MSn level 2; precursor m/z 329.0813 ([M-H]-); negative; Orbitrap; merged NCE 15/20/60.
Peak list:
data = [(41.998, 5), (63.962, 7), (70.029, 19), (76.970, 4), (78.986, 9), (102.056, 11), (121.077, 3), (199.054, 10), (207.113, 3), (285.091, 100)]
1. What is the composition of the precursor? C13H17N2O6S-
2. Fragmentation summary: 285.091 C12H17N2O4S-, 102.056 C4H8NO2-, 70.029 C3H4NO-
3. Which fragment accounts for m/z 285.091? C12H17N2O4S-
4. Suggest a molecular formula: C13H18N2O6S
5. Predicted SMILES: COC(C)(C(=O)O)C(=O)NCc1ccccc1NS(C)(=O)=O
